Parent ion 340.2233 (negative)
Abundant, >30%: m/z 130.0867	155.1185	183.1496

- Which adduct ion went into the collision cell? [M-H]-
- Which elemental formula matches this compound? C17H31N3O4
- Fragment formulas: 183.1496 C10H19N2O-, 155.1185 C8H15N2O-, 130.0867 C6H12NO2-
- Which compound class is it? Carboxylic acids and derivatives / Amino acids, peptides, and analogues
- What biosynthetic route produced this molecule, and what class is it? Amino acids and Peptides; Small peptides; Dipeptides
- What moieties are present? carboxylic acid, amide, primary amine, pyrrolidine
- Compound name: diprotin A
- Which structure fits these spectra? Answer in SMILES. CCC(C)C(N)C(=O)N1CCCC1C(=O)NC(C(=O)O)C(C)CC
- From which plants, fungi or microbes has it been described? Bacillus cereus
- Instrument: Orbitrap ID-X
- Which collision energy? NCE 60%
